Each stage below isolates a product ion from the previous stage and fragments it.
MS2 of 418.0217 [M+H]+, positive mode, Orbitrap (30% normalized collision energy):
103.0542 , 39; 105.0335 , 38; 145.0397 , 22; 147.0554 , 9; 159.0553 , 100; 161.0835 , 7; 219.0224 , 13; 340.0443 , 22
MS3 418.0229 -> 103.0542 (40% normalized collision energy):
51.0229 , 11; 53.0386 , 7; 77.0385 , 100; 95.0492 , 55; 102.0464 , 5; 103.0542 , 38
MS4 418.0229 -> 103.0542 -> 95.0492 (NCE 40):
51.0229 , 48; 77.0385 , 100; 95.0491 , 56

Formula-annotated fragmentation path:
C18H17BrN3O2S+ -(C10H10BrN3O2S)-> C8H7+
formula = C18H16BrN3O2S
smiles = Cc1cc(Br)cc(C)c1NC(=O)Cn1nc(-c2ccccc2)oc1=S
